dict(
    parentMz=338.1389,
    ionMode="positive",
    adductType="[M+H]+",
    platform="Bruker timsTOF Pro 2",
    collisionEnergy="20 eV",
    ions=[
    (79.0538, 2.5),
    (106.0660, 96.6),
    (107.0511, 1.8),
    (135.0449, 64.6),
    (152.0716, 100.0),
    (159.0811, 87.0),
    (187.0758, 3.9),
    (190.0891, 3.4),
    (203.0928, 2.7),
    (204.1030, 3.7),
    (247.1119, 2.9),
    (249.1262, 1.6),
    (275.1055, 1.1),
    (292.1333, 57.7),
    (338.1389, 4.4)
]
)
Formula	C20H19NO4
Smiles	Cc1ccc2c(CC(=O)NC(C(=O)O)c3ccccc3)coc2c1C
